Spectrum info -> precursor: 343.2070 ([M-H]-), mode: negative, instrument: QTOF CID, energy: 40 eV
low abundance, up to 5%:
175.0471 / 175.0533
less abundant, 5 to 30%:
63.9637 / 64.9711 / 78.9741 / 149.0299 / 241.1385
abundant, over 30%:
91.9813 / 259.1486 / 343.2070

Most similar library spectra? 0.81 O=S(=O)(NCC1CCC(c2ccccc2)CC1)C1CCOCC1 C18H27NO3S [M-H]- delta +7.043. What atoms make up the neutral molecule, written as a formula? C17H32N2O3S. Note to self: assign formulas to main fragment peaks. 259.1486 C12H23N2O2S-, 241.1385 C12H21N2OS-, 91.9813 CH2NO2S-, 78.9741 HNO2S-, 64.9711 HO2S-. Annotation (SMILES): O=S(=O)(CC1CCOC1)NCC1CCCN1CC1CCCCC1. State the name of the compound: N-{[1-(cyclohexylmethyl)pyrrolidin-2-yl]methyl}-1-(oxolan-3-yl)methanesulfonamide.
